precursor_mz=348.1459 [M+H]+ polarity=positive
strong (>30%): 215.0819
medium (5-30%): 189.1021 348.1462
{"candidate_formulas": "C19H17N5O2 (+1.1 ppm), C11H18F5N5O2 (+1.6 ppm), C10H24F2N5O2PS (+8.6 ppm), C16H18F5N3 (-10.0 ppm); 63 CHNOPSFCl formulas within 10 ppm", "formula": "C19H17N5O2", "precursor_ion": "C19H18N5O2+", "fragments": "215.0819 C12H11N2O2+, 189.1021 C11H13N2O+", "groups": "amide; methoxy; benzene ring; pyrazole", "smiles": "COc1ccccc1-c1nn(C)cc1C(=O)Nc1cccc2cn[nH]c12", "name": "N-(1H-indazol-7-yl)-3-(2-methoxyphenyl)-1-methyl-1H-pyrazole-4-carboxamide", "instrument": "Bruker timsTOF Pro 2", "collision_energy": "20 eV", "ccs": "189.8"}
